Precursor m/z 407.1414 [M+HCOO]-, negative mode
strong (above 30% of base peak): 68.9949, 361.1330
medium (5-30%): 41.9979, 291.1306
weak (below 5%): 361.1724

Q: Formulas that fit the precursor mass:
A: C15H24F5O2P (-0.6 ppm), C14H20F6N2O2 (+0.8 ppm), C9H18F4N8O3 (-1.7 ppm), C16H25Cl2FN4 (-2.3 ppm), C10H22N10OS2 (+3.5 ppm); 47 CHNOPSFCl formulas within 5 ppm
Q: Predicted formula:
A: C14H20F6N2O2
Q: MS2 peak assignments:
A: 291.1306 C11H17F6N2-; 41.9979 CNO-
Q: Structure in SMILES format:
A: CC1(CNC(=O)C(F)(F)F)CC(NC(=O)C(F)(F)F)CC(C)(C)C1
Q: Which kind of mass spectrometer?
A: Orbitrap ID-X
Q: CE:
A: merged NCE 15/20/60
